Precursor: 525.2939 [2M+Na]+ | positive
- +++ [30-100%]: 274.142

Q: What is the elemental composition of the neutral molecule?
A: C14H21NO3
Q: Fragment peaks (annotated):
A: 274.142 C14H21NNaO3+
Q: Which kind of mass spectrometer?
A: Bruker timsTOF Pro 2
Q: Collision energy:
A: 20 eV
Q: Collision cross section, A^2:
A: 222.2
